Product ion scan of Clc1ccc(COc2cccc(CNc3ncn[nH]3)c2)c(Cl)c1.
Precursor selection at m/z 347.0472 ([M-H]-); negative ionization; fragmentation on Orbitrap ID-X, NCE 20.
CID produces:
347.0468 999
188.0697 230
201.0775 229
82.0278 99
187.0613 62
311.0688 46
199.0615 45
